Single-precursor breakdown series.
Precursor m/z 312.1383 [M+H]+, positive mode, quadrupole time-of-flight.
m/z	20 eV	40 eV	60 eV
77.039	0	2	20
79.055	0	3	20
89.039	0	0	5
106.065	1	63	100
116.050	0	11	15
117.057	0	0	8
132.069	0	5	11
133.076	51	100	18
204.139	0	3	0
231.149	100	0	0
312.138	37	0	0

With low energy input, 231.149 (C14H19N2O+) is the prominent product ion; with high energy input, 106.065 (C7H8N+) is.
Q: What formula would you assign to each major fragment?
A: 231.149 C14H19N2O+, 133.076 C8H9N2+, 132.069 C8H8N2+, 116.050 C8H6N+, 106.065 C7H8N+, 79.055 C6H7+, 77.039 C6H5+
Q: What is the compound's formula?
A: C14H21N3O3S
Q: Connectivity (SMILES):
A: CCC(CC)C(=O)Nc1ccc2c(c1)N(S(N)(=O)=O)CC2
